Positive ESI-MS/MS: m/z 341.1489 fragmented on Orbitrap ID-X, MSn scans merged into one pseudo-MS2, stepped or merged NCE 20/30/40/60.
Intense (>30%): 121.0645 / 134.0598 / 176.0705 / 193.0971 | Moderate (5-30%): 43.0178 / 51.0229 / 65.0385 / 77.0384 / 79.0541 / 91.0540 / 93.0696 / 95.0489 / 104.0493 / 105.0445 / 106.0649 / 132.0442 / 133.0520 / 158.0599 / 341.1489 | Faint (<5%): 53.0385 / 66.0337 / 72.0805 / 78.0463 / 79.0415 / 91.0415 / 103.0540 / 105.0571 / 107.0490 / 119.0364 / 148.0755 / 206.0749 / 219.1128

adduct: [M+H]+
formula: C19H20N2O4
groups: amide; benzene ring; furan
smiles: Cc1noc(C)c1-c1ccc(CNC(=O)C(C)Oc2ccccc2)o1
